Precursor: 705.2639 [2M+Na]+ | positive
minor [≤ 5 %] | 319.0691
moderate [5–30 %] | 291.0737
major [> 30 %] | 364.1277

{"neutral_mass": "341.1376", "formula": "C18H19N3O4", "fragments": "364.1277 C18H19N3NaO4+, 319.0691 C16H12N2NaO4+, 291.0737 C15H12N2NaO3+", "groups": "ester, amide, methoxy, benzene ring, pyridine", "smiles": "COC(=O)c1cccc(C(=O)NC(C(=O)N(C)C)c2ccccc2)n1", "instrument": "Bruker timsTOF Pro 2", "collision_energy": "40 eV", "ccs": "249.8"}
